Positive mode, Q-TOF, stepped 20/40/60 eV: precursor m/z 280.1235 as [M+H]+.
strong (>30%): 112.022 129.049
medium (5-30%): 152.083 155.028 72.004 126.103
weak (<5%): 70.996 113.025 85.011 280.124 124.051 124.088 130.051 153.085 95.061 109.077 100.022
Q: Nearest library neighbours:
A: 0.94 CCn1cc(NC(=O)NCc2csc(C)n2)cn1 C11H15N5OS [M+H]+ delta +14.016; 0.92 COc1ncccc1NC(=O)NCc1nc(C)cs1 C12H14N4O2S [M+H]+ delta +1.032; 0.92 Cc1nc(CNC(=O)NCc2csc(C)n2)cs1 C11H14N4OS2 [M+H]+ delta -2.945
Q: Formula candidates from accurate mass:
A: C9H15F6N3 (-2.8 ppm), C12H17N5OS (+3.0 ppm), C7H17F4N5S (+7.7 ppm), C11H21NO5S (+7.8 ppm), C14H18ClN3O (+8.5 ppm); 22 CHNOPSFCl formulas within 10 ppm
Q: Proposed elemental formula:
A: C12H17N5OS
Q: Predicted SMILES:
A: CCc1nn(C)cc1NC(=O)NCc1nc(C)cs1
